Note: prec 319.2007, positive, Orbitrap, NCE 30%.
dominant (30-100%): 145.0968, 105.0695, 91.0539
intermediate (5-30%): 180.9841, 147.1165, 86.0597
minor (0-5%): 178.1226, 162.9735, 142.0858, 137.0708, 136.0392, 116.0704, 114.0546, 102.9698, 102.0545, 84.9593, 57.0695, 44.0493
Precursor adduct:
[M+H]+
Provide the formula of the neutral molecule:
C18H26N2O3
Enter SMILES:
CNC(=O)C1CN(C(=O)C(Cc2ccccc2)C(C)C)CCO1
